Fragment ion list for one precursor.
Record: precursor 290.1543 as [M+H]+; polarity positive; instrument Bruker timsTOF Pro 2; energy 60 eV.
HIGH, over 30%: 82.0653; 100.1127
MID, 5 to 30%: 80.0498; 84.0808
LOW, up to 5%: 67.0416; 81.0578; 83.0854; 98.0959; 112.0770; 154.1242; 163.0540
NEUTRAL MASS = 289.1460
PRECURSOR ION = C12H24N3O3S+
FRAGMENTS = 154.1242 C9H16NO+; 100.1127 C6H14N+; 84.0808 C5H10N+; 82.0653 C5H8N+; 80.0498 C5H6N+
DIAGNOSTIC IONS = 84.0808 = tetrahydropyridinium (piperidine type)
FORMULA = C12H23N3O3S
RDBE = 3
GROUPS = amide; sulfonamide; piperidine
SMILES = NS(=O)(=O)N1CCC(C(=O)N2CCCCCC2)CC1
